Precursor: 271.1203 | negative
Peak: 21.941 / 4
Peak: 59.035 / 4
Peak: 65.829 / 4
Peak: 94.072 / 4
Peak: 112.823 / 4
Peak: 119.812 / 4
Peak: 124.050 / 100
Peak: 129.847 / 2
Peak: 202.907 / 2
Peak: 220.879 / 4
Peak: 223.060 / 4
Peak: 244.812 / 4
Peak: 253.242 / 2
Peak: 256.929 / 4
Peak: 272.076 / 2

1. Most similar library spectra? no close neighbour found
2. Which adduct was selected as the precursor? [M-H]-
3. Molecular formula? C14H16N4O2
4. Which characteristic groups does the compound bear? methoxy; urea; benzene ring; pyrimidine
5. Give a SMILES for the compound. COc1nccc(NC(=O)NC(C)c2ccccc2)n1
6. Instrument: Bruker timsTOF Pro 2
7. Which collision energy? 60 eV
8. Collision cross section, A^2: 178.5
